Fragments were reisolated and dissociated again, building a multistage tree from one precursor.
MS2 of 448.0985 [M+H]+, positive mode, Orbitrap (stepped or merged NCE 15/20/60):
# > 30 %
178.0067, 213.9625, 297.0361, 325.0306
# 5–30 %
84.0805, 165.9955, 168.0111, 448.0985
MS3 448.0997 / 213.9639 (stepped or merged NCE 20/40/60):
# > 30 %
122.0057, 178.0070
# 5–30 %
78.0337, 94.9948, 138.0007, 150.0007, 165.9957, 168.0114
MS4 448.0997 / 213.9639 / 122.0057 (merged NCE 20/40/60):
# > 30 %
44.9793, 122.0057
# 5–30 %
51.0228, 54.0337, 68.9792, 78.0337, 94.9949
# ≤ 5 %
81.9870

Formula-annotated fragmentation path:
C20H22N3O5S2+, minus C13H18N2O2 gives C7H4NO3S2+, minus CO3S gives C6H4NS+
Formula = C20H21N3O5S2
Name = N-(3-methoxyphenyl)-1-[(2-oxo-2,3-dihydro-1,3-benzothiazol-6-yl)sulfonyl]piperidine-4-carboxamide
Smiles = c1cc2[nH]c(=O)sc2cc1S(=O)(=O)N1CCC(C(=O)Nc2cccc(OC)c2)CC1
